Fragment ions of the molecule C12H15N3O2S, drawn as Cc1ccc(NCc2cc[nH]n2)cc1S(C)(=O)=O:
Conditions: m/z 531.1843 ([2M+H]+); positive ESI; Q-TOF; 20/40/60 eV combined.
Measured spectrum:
81.0450 17 C4H5N2+
266.0959 100 C12H16N3O2S+
CCS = 210.5
